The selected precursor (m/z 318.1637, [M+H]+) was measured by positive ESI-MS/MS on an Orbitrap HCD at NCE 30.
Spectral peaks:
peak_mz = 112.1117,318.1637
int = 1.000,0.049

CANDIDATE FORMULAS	C17H23N3OS (+0.8 ppm), C12H26F2NO4P (-1.0 ppm), C12H18F3N7 (-3.6 ppm), C8H24ClN7O4 (-4.4 ppm); 16 CHNOPSFCl formulas within 5 ppm
FORMULA	C17H23N3OS
FRAGMENTS	112.1117 C7H14N+
SMILES	Cc1cc(C)c2nc(NC(=O)CN3CCCCCC3)sc2c1
